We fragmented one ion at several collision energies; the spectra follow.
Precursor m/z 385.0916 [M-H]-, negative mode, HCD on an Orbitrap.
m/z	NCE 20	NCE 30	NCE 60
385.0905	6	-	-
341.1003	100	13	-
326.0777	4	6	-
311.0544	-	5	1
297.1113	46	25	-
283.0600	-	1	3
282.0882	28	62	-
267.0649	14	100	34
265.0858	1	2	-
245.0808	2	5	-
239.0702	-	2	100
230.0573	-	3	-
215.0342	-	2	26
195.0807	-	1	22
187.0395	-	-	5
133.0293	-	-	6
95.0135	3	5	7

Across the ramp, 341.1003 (C19H17O6-) is the base peak at the low end and 239.0702 (C15H11O3-) at the high end.
fragments: 341.1003 C19H17O6-; 297.1113 C18H17O4-; 282.0882 C17H14O4-; 267.0649 C16H11O4-; 239.0702 C15H11O3-; 215.0342 C12H7O4-; 195.0807 C14H11O-
formula: C20H18O8
class: Biphenyls and derivatives
smiles: COc1cc(C2=CC(=O)OC2CC(=O)O)c(OC)c(O)c1-c1ccc(O)cc1
name: 2-[3-[3-hydroxy-4-(4-hydroxyphenyl)-2,5-dimethoxyphenyl]-5-oxo-2H-furan-2-yl]acetic acid
